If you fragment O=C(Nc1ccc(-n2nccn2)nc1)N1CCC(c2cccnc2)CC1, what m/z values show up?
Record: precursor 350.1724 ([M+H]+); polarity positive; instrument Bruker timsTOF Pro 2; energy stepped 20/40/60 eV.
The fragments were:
91.0307 2
106.0404 9
107.0244 6
119.0246 8
134.0353 18
161.0459 57
163.1232 28
188.0571 100
350.1732 41
